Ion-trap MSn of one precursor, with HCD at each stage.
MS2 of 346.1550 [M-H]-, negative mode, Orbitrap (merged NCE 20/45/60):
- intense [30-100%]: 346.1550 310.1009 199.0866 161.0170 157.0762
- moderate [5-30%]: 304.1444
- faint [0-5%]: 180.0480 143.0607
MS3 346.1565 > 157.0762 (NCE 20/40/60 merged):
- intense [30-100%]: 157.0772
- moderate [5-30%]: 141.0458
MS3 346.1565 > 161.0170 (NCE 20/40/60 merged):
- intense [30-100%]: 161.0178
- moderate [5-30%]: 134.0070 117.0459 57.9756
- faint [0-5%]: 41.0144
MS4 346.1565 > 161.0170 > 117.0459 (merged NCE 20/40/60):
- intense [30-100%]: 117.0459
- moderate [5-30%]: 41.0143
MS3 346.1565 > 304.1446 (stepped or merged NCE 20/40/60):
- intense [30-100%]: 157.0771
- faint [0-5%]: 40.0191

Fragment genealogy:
C21H20N3O2- -(C11H11NO2)-> C10H9N2-
C21H20N3O2- -(C2H2O)-> C19H18N3O-
{"formula": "C21H21N3O2", "name": "7-ACETAMIDO-2-METHYL-N-(1-PHENYLETHYL)QUINOLINE-5-CARBOXAMIDE", "smiles": "CC(=O)Nc1cc(C(=O)NC(C)c2ccccc2)c2ccc(C)nc2c1"}
